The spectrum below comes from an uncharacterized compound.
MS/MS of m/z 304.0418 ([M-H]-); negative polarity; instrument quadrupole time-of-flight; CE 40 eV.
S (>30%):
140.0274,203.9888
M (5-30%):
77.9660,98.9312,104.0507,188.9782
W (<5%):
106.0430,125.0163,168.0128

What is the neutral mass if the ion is [M-H]-? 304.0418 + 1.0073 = 305.0491 Da.
Neutral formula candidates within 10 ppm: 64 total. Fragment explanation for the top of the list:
C10H10ClF2N5O2 -0.1 ppm, 96%
C9H10F2N5O3P +0.5 ppm, 96%
C12H16ClNO4S +0.7 ppm, 100%
C12H16ClNO4S is favoured by the fragmentation data (+0.7 ppm; RDBE 5).
Fragment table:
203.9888 C7H7ClNO2S-, loss of C5H8O2
188.9782 C7H6ClO2S-, loss of C5H9NO2
168.0128 C7H6NO2S-, loss of C5H9ClO2
125.0163 C7H6Cl-, loss of C5H9NO4S
77.9660 NO2S-, loss of C12H15ClO2
Portions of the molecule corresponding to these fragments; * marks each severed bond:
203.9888 *NS(=O)(=O)c1cc(C)ccc1Cl
188.9782 *S(=O)(=O)c1cc(C)ccc1Cl
168.0128 *NS(=O)(=O)c1cc(C)ccc1*
125.0163 *c1cc(C)ccc1Cl
Output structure Cc1ccc(Cl)c(S(=O)(=O)NC(C(=O)O)C(C)C)c1, formula C12H16ClNO4S.
Chiral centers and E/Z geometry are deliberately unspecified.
